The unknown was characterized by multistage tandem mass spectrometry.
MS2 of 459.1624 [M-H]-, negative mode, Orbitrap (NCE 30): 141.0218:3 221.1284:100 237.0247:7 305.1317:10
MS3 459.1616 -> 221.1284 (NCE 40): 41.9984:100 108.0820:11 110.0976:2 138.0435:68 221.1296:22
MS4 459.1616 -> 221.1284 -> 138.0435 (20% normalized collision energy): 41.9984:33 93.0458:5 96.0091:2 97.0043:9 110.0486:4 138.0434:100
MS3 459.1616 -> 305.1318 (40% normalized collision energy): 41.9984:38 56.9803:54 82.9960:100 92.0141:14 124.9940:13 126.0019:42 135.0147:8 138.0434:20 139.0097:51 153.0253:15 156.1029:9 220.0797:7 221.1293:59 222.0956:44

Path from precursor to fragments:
C23H28ClN4O2S- -(C11H11ClN2S)-> C12H17N2O2- -(C6H11)-> C6H6N2O2-
- Suggest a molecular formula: C23H29ClN4O2S
- Top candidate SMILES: Cc1ncc(Cl)cc1NCc1ccc(C(=O)NC(CC2CCCC2)C(=O)NC2CC2)s1
